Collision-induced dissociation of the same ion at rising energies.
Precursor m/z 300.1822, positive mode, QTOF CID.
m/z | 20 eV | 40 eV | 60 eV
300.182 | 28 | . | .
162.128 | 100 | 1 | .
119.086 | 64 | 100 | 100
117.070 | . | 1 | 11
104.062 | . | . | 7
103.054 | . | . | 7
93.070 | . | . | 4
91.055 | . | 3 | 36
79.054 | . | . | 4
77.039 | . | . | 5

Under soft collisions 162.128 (C11H16N+) leads; under hard collisions 119.086 (C9H11+) leads.
adduct: [M+H]+
fragments: 162.128 C11H16N+; 119.086 C9H11+; 117.070 C9H9+; 91.055 C7H7+
formula: C16H21N5O
smiles: N1CCn2c(CN(C)Cc3cc(C)ccc3C)nnc2C1=O
